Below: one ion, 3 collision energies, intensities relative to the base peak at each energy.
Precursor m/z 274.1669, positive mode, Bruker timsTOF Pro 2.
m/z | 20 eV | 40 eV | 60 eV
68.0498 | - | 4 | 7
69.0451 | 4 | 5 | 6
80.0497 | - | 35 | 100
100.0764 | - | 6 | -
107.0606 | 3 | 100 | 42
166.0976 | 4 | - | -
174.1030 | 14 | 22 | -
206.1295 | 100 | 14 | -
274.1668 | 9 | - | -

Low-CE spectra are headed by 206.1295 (C11H16N3O+); high-CE spectra are headed by 80.0497 (C5H6N+).
ADDUCT	[M+H]+
FORMULA	C14H19N5O
SMILES	COC1CC(c2ncc[nH]2)N(Cc2cnc(C)nc2)C1
